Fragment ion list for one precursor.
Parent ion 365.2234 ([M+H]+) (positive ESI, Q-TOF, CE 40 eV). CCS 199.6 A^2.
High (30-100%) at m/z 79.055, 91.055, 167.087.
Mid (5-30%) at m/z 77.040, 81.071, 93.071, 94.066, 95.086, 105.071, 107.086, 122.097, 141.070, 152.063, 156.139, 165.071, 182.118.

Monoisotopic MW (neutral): 364.2151
Precursor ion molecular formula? C23H29N2O2+
Major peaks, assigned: 167.087 C13H11+; 105.071 C8H9+; 95.086 C7H11+; 91.055 C7H7+; 79.055 C6H7+
What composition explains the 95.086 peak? C7H11+
If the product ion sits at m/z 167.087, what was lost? C10H18N2O2
Motif-indicating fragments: 91.055 = benzyl/tropylium, 77.040 = phenyl
State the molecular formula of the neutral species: C23H28N2O2
What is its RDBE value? 11
Key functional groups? methoxy; urea; benzene ring
Translate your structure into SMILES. COCC1(C2CCC2)CN(C(=O)NC2CC2c2ccc3ccccc3c2)C1
